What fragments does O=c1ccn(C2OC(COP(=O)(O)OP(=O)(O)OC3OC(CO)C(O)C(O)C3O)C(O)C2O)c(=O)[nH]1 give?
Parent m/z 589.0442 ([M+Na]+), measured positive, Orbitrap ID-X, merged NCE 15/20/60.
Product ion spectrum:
426.9928 852
249.0480 171
200.9328 999
166.0498 187
120.9659 584
119.0100 267
97.0282 652
